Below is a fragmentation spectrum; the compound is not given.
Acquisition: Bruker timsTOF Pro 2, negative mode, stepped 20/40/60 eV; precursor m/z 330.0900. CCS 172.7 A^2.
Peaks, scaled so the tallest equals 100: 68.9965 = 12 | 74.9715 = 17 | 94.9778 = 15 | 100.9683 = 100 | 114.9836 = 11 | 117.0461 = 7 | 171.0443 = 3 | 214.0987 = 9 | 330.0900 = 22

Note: [M-H]- assumed; M = 330.0900 + 1.0073 = 331.0973 Da.
68 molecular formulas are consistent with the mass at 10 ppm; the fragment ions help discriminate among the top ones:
C9H14FN9O2S -0.7 ppm, 91%
C11H17F4N3O2S -1.5 ppm, 96%
C14H16F3N3OS +2.0 ppm, 100%
C12H21F3NO2PS -3.0 ppm, 99%
C13H21ClF3NOS -3.5 ppm, 99%
Fragment-based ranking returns C14H16F3N3OS; error = +2.0 ppm, RDBE = 7.
Given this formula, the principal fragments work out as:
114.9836 C2H2F3S-, loss of C12H13N3O
100.9683 CF3S-, loss of C13H15N3O
94.9778 C2HF2S-, loss of C12H14FN3O
74.9715 C2FS-, loss of C12H15F2N3O
68.9965 CF3-, loss of C13H15N3OS
Bond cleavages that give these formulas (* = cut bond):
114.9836 *CSC(F)(F)F
100.9683 *SC(F)(F)F
68.9965 *C(F)(F)F
Identity: N-{[1-(propan-2-yl)-1H-1,3-benzodiazol-2-yl]methyl}-2-[(trifluoromethyl)sulfanyl]acetamide, C14H16F3N3OS, structure CC(C)n1c(CNC(=O)CSC(F)(F)F)nc2ccccc21.
